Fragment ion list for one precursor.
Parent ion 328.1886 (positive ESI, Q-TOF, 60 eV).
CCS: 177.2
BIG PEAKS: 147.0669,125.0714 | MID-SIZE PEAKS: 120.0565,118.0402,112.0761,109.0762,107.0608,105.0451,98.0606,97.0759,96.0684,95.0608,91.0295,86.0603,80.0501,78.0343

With [M+H]+ as the ion type, we get M = 328.1886 - 1.0073 = 327.1813.
Considering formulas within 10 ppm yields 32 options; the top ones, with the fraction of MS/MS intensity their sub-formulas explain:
C16H21N7O +1.7 ppm, 97%
C13H22FN7O2 -1.8 ppm, 97%
C14H26N5O2P -3.3 ppm, 97%
C13H25N7OS -8.6 ppm, 97%
C16H26FN3OS +10.0 ppm, 82%
Fragment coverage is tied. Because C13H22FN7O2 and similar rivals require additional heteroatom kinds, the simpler C16H21N7O is chosen (+1.7 ppm; RDBE 10).
Main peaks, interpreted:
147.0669 C7H7N4+, loss of C9H15N3O
125.0714 C6H9N2O+, loss of C10H13N5
112.0761 C6H10NO+, loss of C10H12N6
105.0451 C6H5N2+, loss of C10H17N5O
96.0684 C5H8N2+, loss of C11H14N5O
95.0608 C5H7N2+, loss of C11H15N5O
91.0295 C5H3N2+, loss of C11H19N5O
Q: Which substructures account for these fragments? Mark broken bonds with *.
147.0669 *CNc1nc(C)cc(C#N)n1
125.0714 *NCC1OCCN(C)C1*
112.0761 *CC1OCCN(C)C1*
96.0684 *C(*)c1ccnn1C
Hence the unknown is Cc1cc(C#N)nc(NCC2OCCN(C)C2c2ccnn2C)n1, corresponding to C16H21N7O.
